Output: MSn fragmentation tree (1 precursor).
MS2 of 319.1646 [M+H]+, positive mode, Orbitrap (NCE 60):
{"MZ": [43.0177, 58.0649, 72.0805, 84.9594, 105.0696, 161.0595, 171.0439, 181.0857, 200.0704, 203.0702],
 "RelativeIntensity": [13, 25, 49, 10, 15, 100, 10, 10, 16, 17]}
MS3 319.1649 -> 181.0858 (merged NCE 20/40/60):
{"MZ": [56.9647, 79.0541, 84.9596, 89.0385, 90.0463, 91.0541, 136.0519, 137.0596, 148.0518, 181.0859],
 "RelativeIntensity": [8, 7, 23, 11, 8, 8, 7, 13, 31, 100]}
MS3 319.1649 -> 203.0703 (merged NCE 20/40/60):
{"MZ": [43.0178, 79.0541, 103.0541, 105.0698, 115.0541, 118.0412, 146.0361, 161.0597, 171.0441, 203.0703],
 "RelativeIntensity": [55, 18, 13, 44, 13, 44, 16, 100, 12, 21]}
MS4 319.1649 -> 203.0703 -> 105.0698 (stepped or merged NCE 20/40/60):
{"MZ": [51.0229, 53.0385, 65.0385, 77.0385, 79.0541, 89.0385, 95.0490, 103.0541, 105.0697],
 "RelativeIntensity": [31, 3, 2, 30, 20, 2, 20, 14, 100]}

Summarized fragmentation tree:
C17H23N2O4+ -(C5H12N2O)-> C12H11O3+ -(C4H2O3)-> C8H9+
1. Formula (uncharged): C17H22N2O4
2. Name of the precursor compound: 4-acetyl-1-[2-(dimethylamino)ethyl]-3-hydroxy-5-(2-methoxyphenyl)-1,5-dihydro-2H-pyrrol-2-one
3. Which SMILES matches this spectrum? COc1ccccc1C1C(C(C)=O)=C(O)C(=O)N1CCN(C)C
